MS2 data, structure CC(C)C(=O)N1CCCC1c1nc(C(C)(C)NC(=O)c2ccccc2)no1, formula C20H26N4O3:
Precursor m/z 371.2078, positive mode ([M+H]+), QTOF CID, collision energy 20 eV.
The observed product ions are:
strong (>30%): 105.034 162.092 371.209 250.156
medium (5-30%): 140.108 232.109 180.114 70.067 301.167 168.103
weak (<5%): 77.040 122.061
